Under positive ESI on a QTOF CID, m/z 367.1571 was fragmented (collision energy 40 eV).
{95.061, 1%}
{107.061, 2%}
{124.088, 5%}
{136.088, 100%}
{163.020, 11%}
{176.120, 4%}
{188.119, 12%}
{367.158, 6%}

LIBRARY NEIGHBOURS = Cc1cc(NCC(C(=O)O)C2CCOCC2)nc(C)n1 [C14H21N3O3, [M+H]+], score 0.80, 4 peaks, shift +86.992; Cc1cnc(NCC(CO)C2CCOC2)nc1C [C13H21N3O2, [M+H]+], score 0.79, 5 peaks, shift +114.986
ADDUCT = [M+H]+
CANDIDATE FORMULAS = C20H19FN4O2 (+1.7 ppm), C10H17F3N10O2 (+2.8 ppm), C20H22N4OS (-4.4 ppm); 88 CHNOPSFCl formulas within 10 ppm
FORMULA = C20H19FN4O2
GROUPS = amide; benzene ring; piperidine; pyrrolidine; furan; pyrimidine; aryl fluoride
SMILES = Cc1cc(N2CC3C(C2)C3NC(=O)c2cc3cc(F)ccc3o2)nc(C)n1
